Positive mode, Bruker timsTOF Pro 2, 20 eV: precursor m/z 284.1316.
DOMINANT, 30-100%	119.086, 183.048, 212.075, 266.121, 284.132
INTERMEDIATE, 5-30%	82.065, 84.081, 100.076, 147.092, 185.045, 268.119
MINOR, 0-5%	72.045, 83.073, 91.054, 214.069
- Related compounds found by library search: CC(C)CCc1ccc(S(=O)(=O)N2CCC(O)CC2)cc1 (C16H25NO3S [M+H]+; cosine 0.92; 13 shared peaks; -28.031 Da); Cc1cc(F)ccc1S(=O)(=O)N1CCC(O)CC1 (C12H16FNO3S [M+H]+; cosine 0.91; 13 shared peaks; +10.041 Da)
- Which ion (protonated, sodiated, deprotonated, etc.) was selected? [M+H]+
- Neutral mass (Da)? 283.1242
- Possible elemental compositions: C14H21NO3S (+0.4 ppm), C12H15F2N5O (-0.5 ppm), C11H19F2NO5 (+4.2 ppm); 22 CHNOPSFCl formulas within 10 ppm
- Which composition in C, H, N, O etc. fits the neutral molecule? C14H21NO3S
- Give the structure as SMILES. CCCc1ccc(S(=O)(=O)N2CCC(O)CC2)cc1
